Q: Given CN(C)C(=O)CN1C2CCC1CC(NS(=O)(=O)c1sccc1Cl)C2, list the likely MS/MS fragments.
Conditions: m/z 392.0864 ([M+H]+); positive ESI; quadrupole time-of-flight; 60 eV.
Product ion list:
mz,intensity,formula
67.0430,2,C4H5N+
80.0502,8,C5H6N+
81.0585,13,C5H7N+
82.0662,100,C5H8N+
96.0819,6,C6H10N+
109.0768,6,C6H9N2+
180.9191,6,C4H2ClO2S2+
CCS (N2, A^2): 190.2
